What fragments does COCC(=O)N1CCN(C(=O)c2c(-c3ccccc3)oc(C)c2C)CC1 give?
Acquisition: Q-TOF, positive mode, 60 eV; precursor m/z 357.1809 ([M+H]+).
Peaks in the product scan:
**≤ 5 %** 127.055
**5–30 %** 128.062,143.086,171.081,199.076
**> 30 %** 77.039,105.034
